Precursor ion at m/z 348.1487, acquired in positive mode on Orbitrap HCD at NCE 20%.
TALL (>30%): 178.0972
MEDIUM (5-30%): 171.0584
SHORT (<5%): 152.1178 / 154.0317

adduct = [M+H]+
candidate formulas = C12H26FNO7S (+0.1 ppm), C16H21N5O2S (-0.5 ppm), C8H23ClFN9OS (-1.3 ppm), C15H25NO6S (+3.4 ppm), C13H28ClFNO4P (-4.1 ppm); 30 CHNOPSFCl formulas within 5 ppm
formula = C16H21N5O2S
fragments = 178.0972 C9H12N3O+; 171.0584 C7H11N2OS+
smiles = Cc1ccc(NC(=O)NCc2nc3c(s2)COCC3)c(N(C)C)n1
